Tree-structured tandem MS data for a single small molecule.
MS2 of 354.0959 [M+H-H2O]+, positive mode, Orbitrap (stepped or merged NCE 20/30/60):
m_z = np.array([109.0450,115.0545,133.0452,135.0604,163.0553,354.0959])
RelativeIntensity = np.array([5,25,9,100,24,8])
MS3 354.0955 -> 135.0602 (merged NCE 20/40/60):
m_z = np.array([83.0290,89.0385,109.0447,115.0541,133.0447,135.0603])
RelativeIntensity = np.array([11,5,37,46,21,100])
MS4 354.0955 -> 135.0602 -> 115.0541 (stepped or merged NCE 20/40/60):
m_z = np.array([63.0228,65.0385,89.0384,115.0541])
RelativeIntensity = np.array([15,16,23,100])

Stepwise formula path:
C20H17FNO2S+ -(C11H9NO2S)-> C9H8F+ -(FH)-> C9H7+
Write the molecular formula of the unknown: C20H18FNO3S. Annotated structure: O=C(NCC(O)c1ccc(-c2ccco2)s1)C1(c2ccc(F)cc2)CC1.
